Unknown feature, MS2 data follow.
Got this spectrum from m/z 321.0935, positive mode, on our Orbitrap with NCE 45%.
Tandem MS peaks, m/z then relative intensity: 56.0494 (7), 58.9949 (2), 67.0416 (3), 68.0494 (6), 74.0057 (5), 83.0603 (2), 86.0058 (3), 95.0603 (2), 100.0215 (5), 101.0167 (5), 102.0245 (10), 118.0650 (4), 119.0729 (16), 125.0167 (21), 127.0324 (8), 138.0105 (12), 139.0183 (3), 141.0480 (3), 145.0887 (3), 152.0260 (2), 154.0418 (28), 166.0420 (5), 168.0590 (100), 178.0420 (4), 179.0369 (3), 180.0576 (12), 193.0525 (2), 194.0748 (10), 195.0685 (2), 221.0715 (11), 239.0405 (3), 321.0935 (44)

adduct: [M+H]+
precursor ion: C15H18ClN4S+
fragments: 168.0590 C7H10N3S+, 154.0418 C8H9ClN+, 138.0105 C7H5ClN+, 125.0167 C5H5N2S+, 119.0729 C8H9N+
formula: C15H17ClN4S
smiles: Clc1cccc(N2CCN(c3nnc(C4CC4)s3)CC2)c1
